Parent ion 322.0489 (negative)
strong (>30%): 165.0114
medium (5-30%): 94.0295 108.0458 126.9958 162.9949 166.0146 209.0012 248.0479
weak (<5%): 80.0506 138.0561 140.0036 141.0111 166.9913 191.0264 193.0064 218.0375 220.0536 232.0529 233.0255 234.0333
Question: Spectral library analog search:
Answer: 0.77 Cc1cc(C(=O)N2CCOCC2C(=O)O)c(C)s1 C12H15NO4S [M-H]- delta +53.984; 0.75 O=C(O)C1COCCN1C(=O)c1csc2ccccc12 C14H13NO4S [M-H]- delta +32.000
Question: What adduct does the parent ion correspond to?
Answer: [M-H]-
Question: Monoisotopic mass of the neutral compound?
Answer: 323.0561
Question: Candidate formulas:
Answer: C15H14ClNO5 (+0.4 ppm), C11H15FNO7P (-2.6 ppm), C9H15ClN5O4P (+3.6 ppm), C13H10F5NO3 (-5.9 ppm); 81 CHNOPSFCl formulas within 10 ppm
Question: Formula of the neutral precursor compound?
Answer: C15H14ClNO5
Question: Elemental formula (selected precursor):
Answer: C15H13ClNO5-
Question: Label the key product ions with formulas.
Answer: 248.0479 C13H11ClNO2-; 165.0114 C9H6ClO-; 162.9949 C9H4ClO-; 126.9958 C6H4ClO-; 108.0458 C6H6NO-
Question: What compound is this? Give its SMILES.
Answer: O=C(O)C1COCCN1C(=O)C1=Cc2cc(Cl)ccc2OC1
Question: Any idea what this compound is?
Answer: 4-(6-chloro-2H-chromene-3-carbonyl)morpholine-3-carboxylic acid
Question: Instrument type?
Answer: Bruker timsTOF Pro 2
Question: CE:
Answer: 40 eV
Question: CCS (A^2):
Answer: 175.5
